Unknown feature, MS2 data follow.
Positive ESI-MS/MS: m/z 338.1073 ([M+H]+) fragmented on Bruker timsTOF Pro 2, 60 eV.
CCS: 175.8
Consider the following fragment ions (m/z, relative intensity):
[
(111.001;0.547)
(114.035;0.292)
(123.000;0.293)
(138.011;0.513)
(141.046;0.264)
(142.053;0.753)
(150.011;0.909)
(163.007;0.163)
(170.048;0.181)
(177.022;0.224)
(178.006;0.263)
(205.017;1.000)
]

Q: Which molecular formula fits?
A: C16H17ClFN3O2
Q: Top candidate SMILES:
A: O=C(c1cnn(-c2ccccc2Cl)c1)N1CCCOC(CF)C1
Q: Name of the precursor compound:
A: 4-[1-(2-chlorophenyl)-1H-pyrazole-4-carbonyl]-2-(fluoromethyl)-1,4-oxazepane
